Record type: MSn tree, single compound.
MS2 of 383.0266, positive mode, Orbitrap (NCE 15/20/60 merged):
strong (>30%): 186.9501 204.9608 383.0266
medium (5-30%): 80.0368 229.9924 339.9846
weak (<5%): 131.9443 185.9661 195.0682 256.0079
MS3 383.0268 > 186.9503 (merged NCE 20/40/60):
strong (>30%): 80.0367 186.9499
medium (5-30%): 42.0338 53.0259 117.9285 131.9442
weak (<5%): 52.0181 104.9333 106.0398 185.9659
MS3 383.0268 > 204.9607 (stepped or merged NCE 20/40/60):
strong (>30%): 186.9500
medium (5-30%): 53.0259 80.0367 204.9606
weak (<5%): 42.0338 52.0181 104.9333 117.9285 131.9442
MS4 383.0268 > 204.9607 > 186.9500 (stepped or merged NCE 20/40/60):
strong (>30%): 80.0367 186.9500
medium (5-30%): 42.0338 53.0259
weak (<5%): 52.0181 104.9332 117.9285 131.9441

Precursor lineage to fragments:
C15H17BrClN4O+ -(C10H13ClN2)-> C5H4BrN2O+
Q: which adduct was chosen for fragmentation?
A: [M+H]+
Q: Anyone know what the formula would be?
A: C15H16BrClN4O
Q: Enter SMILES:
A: Cn1cc(Br)c(C(=O)N2CCN(c3cccc(Cl)c3)CC2)n1
